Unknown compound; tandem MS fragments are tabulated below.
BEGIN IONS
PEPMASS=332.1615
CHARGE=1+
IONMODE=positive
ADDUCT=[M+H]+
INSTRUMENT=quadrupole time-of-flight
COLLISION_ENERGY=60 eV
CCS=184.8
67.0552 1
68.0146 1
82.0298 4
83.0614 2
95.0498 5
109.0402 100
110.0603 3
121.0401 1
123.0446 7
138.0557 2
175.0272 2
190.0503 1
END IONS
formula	C17H21N3O4
smiles	COc1ccc(O)c(NC(=O)c2cnn(C3CCOCC3)c2C)c1
